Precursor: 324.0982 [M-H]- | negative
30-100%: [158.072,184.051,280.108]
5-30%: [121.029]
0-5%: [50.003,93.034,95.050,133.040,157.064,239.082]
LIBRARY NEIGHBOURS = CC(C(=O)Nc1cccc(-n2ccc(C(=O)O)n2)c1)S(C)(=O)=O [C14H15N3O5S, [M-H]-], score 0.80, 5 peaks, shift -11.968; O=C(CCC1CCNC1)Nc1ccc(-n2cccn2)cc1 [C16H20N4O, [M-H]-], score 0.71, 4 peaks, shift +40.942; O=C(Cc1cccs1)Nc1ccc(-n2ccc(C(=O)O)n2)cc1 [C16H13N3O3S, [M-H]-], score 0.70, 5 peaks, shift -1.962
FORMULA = C17H15N3O4
FRAGMENTS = 280.108 C16H14N3O2-, 184.051 C10H6N3O-, 158.072 C9H8N3-, 121.029 C7H5O2-, 95.050 C6H7O-
GROUPS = carboxylic acid, amide, benzene ring, furan, pyrazole
SMILES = Cc1ccc(CC(=O)Nc2cccc(-n3ccc(C(=O)O)n3)c2)o1
INSTRUMENT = Orbitrap ID-X
COLLISION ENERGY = 30% (normalized)
